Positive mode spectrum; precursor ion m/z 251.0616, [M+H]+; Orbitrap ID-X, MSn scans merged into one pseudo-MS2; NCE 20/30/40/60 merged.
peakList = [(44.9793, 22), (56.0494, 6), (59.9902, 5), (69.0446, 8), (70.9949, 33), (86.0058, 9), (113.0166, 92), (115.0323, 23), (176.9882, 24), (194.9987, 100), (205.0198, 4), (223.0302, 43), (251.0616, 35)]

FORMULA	C8H15N2O3PS
FRAGMENTS	223.0302 C6H12N2O3PS+; 194.9987 C4H8N2O3PS+; 176.9882 C4H6N2O2PS+; 115.0323 C4H7N2S+; 113.0166 C4H5N2S+
SMILES	CCOP(=O)(Cc1csc(N)n1)OCC
